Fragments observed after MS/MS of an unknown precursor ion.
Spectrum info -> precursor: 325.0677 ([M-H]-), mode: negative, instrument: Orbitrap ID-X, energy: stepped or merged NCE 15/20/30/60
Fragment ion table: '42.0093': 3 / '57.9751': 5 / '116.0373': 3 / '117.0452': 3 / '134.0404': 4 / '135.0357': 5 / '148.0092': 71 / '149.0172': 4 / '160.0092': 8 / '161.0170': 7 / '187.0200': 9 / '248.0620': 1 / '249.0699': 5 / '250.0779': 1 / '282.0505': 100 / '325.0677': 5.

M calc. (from [M-H]-): 325.0677 + 1.0073 = 326.0750 Da
Accurate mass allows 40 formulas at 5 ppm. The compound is C15H11FN6S (-0.1 ppm, 13 rings plus double bonds).
Fragment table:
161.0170 C8H5N2S-, loss of C7H5FN4
149.0172 C7H5N2S-, loss of C8H5FN4
117.0452 C7H5N2-, loss of C8H5FN4S
The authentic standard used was 1H-benzimidazol-2-yl [1-(4-fluorophenyl)-1H-tetraazol-5-yl]methyl sulfide, C15H11FN6S, SMILES Fc1ccc(-n2nnnc2CSc2nc3ccccc3[nH]2)cc1.
